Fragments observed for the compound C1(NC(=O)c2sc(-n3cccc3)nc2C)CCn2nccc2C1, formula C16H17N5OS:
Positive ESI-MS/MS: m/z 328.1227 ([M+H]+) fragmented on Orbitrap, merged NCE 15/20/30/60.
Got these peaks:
121.0757(100%) "C7H9N2+"
328.1225(70%) "C16H18N5OS+"
191.0272(12%) "C9H7N2OS+"
94.0647(11%) "C6H8N+"
163.0321(5%) "C8H7N2S+"
81.0443(5%) "C4H5N2+"
122.0055(3%)
208.0540(3%) "C9H10N3OS+"
